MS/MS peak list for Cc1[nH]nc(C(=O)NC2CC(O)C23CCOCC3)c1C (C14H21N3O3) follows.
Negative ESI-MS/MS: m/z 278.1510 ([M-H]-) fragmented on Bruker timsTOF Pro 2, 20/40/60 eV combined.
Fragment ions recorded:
278.1517 100 "C14H20N3O3-"
234.1246 45 "C12H16N3O2-"
164.0831 21 "C8H10N3O-"
95.0617 18 "C5H7N2-"
138.0669 13 "C6H8N3O-"
260.1408 8 "C14H18N3O2-"
204.1141 7 "C11H14N3O-"
230.1298 3 "C13H16N3O-"
134.0353 3 "C6H4N3O-"
CCS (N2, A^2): 171.4
